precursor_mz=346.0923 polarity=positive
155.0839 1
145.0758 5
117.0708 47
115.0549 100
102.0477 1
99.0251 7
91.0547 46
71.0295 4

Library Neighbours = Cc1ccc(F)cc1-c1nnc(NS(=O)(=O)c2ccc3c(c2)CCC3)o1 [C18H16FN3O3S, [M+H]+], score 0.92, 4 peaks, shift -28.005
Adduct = [M+H]+
Neutral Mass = 345.0846
Formula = C15H17F2NO4S
Smiles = O=C(O)C1CN(S(=O)(=O)c2ccc3c(c2)CCC3)CCC1(F)F
Instrument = Bruker timsTOF Pro 2
Collision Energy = 60 eV
Ccs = 171.2
